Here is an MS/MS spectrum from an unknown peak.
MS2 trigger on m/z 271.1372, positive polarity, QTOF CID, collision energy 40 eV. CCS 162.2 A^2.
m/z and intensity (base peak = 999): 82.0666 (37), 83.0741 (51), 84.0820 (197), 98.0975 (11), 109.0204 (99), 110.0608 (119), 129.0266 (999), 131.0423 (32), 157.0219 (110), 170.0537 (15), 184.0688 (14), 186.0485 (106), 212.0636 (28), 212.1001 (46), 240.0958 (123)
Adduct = [M+H]+
Precursor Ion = C12H17F2N4O+
Diagnostic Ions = 84.0820 = tetrahydropyridinium (piperidine type)
Formula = C12H16F2N4O
Groups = amide, secondary amine, piperidine, pyrimidine
Smiles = CNC1CCCN(C(=O)c2cc(C(F)F)ncn2)C1
Name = 1-[6-(difluoromethyl)pyrimidine-4-carbonyl]-N-methylpiperidin-3-amine
